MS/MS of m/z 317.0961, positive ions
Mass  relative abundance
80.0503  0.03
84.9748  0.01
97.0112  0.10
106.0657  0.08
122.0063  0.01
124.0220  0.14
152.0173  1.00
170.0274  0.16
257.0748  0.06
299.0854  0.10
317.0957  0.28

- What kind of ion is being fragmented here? [M+H]+
- Give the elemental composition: C16H16N2O3S
- Assign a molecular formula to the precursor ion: C16H17N2O3S+
- Give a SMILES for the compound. O=C(O)CCc1ccc(NC(=O)c2csc(C3CC3)n2)cc1
- State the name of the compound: 3-[4-(2-cyclopropyl-1,3-thiazole-4-amido)phenyl]propanoic acid
- Instrument: Bruker timsTOF Pro 2
- Which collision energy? 20/40/60 eV combined
- Collision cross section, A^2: 170.1
